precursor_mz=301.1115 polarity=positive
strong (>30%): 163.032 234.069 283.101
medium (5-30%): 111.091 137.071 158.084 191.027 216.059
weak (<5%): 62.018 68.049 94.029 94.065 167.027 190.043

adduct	[M+H]+
neutral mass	300.1045
candidate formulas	C11H21FO6S (-0.2 ppm), C14H18ClFN2O2 (+0.5 ppm), C15H16N4OS (-0.9 ppm), C10H19F2N2O4P (-2.8 ppm), C17H17ClN2O (+4.3 ppm); 20 CHNOPSFCl formulas within 5 ppm
formula	C15H16N4OS
fragments	283.101 C15H15N4S+, 234.069 C11H12N3OS+, 191.027 C9H7N2OS+, 163.032 C8H7N2S+, 137.071 C7H9N2O+
groups	amide, thiazole
smiles	O=C(Cc1csc(-n2cccc2)n1)NCCn1cccc1
instrument	Orbitrap ID-X
collision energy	NCE 30
